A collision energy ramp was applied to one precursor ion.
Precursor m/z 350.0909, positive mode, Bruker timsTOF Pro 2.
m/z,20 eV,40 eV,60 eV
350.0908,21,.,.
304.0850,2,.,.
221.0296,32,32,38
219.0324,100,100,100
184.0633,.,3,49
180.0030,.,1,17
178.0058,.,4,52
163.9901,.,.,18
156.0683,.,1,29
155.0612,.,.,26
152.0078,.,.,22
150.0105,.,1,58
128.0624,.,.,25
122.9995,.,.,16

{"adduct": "[M+H]+", "fragments": "219.0324 C11H8ClN2O+; 156.0683 C10H8N2+; 155.0612 C10H7N2+", "formula": "C16H16ClN3O4", "smiles": "Cn1cc(C(=O)N2CCOC(C(=O)O)C2)c(-c2ccccc2Cl)n1", "name": "4-[3-(2-chlorophenyl)-1-methyl-1H-pyrazole-4-carbonyl]morpholine-2-carboxylic acid"}
